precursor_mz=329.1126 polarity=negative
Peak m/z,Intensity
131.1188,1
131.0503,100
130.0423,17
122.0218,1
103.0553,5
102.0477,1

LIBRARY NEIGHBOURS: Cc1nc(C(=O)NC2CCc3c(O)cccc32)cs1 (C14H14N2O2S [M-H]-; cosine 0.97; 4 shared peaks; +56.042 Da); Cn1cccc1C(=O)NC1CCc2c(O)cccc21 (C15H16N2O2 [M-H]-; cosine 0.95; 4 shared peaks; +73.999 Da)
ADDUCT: [M-H]-
CANDIDATE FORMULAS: C10H21ClF2N6S (-1.9 ppm), C15H17F3N2O3 (+2.3 ppm), C13H14N8O3 (+3.0 ppm), C13H22N4O2S2 (+4.4 ppm); 65 CHNOPSFCl formulas within 10 ppm
FORMULA: C15H17F3N2O3
SMILES: COC1(C(F)(F)F)CN(C(=O)NC2CCc3c(O)cccc32)C1
INSTRUMENT: Bruker timsTOF Pro 2
COLLISION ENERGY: 40 eV
CCS: 176.6
